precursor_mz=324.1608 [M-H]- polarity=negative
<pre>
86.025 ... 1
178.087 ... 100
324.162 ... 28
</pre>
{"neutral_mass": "325.1678", "formula": "C20H23NO3", "fragments": "178.087 C10H12NO2-", "groups": "carboxylic acid, amide, benzene ring", "smiles": "CCc1ccc(CC(=O)NC(C)(Cc2ccccc2)C(=O)O)cc1", "name": "2-[2-(4-ethylphenyl)acetamido]-2-methyl-3-phenylpropanoic acid", "instrument": "Bruker timsTOF Pro 2", "collision_energy": "20 eV", "ccs": "181.8"}
